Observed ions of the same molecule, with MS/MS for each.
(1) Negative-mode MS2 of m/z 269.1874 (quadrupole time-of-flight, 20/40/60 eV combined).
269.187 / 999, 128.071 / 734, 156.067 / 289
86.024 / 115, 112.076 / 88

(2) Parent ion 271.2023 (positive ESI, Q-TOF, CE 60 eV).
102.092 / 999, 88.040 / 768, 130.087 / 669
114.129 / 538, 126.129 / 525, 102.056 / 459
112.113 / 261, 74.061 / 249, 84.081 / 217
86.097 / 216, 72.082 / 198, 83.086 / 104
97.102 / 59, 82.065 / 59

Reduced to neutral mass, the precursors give 270.1947 from 269.1874 as [M-H]-; 270.1950 from 271.2023 as [M+H]+.
Question: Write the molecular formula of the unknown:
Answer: C14H26N2O3
Question: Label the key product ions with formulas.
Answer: from the [M-H]- precursor, 156.067 C7H10NO3-, 128.071 C6H10NO2-, 112.076 C6H10NO-, 86.024 C3H4NO2-
Question: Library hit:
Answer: 2-{[2-(3,5-dimethylpiperidin-1-yl)-2-oxoethyl](propyl)amino}acetic acid
Question: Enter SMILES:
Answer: CCCN(CC(=O)O)CC(=O)N1CC(C)CC(C)C1
